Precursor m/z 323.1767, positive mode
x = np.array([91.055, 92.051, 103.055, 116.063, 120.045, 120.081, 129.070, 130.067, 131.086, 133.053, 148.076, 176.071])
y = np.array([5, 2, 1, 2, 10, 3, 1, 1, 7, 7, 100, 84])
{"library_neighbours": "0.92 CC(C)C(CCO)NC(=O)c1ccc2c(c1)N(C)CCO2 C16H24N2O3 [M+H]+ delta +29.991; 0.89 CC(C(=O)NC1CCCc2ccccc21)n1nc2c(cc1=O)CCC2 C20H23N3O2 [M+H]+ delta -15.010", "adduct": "[M+H]+", "formula": "C20H22N2O2", "fragments": "176.071 C10H10NO2+, 148.076 C9H10NO+, 133.053 C8H7NO+, 131.086 C10H11+, 120.045 C7H6NO+", "groups": "amide, aniline nitrogen, benzene ring", "smiles": "Cc1ccccc1C1CC1NC(=O)c1ccc2c(c1)N(C)CCO2", "name": "rac-4-methyl-N-[(1R,2S)-2-(2-methylphenyl)cyclopropyl]-3,4-dihydro-2H-1,4-benzoxazine-6-carboxamide", "instrument": "Bruker timsTOF Pro 2", "collision_energy": "40 eV", "ccs": "185.3"}
